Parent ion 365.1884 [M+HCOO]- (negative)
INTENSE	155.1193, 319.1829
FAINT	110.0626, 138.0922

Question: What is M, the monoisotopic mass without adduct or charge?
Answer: 320.1900
Question: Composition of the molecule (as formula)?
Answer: C18H25FN2O2
Question: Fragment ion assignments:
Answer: 319.1829 C18H24FN2O2-; 155.1193 C8H15N2O-
Question: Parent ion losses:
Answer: CH2O2 (formic acid from the adduct) to 319.1829
Question: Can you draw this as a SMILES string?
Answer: CCNC(=O)C1(NC(=O)CC(C)c2ccc(F)cc2)CCCC1
Question: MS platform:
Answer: Bruker timsTOF Pro 2
Question: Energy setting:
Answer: stepped 20/40/60 eV
Question: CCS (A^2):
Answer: 185.9
